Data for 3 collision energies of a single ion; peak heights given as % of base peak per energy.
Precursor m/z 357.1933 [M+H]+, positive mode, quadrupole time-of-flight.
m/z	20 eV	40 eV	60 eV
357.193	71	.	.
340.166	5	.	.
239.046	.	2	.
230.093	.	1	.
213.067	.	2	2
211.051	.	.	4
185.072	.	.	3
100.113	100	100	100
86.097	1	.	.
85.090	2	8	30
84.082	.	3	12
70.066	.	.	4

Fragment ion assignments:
100.113 C6H14N+, 85.090 C5H11N+, 84.082 C5H10N+
Determine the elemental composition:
C19H24N4O3
Can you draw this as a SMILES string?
CN(C)C(C(=O)Nc1ccc(Oc2cccc(C(N)=O)c2)nc1)C(C)C
